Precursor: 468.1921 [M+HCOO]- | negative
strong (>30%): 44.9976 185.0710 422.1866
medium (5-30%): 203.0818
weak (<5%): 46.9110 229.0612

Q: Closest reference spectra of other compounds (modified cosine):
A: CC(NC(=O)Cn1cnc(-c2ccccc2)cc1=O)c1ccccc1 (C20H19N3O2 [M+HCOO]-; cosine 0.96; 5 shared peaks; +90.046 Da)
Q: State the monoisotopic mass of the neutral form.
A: 423.1947
Q: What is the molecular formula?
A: C27H25N3O2
Q: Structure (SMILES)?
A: O=C(Cn1cnc(-c2ccccc2)cc1=O)NCCC(c1ccccc1)c1ccccc1
Q: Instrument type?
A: Orbitrap ID-X
Q: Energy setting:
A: 20% (normalized)
